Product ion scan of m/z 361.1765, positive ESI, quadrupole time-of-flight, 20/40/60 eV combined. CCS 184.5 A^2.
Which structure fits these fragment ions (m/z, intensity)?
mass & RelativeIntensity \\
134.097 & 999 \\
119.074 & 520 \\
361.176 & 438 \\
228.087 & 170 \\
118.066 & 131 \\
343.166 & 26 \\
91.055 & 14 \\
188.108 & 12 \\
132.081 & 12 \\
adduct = [M+H]+
formula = C19H24N2O5
precursor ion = C19H25N2O5+
name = 2-{4-[1-(2-ethylphenyl)-5-oxopyrrolidine-3-carbonyl]morpholin-2-yl}acetic acid
smiles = CCc1ccccc1N1CC(C(=O)N2CCOC(CC(=O)O)C2)CC1=O
